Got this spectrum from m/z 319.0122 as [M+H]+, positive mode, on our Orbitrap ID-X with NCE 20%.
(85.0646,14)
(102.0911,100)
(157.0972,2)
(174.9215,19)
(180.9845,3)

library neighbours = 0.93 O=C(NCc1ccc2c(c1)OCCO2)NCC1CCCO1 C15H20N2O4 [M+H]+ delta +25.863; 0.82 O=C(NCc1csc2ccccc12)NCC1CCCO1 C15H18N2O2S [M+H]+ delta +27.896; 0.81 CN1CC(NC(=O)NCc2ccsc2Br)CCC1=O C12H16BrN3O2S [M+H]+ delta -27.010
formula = C11H15BrN2O2S
fragments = 174.9215 C5H4BrS+; 102.0911 C5H12NO+; 85.0646 C5H9O+
smiles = O=C(NCc1ccc(Br)s1)NCC1CCCO1
